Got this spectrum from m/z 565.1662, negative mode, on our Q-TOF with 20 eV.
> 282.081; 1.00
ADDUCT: [2M-H]-
FORMULA: C13H17NO4S
FRAGMENTS: 282.081 C13H16NO4S-
RDBE: 6
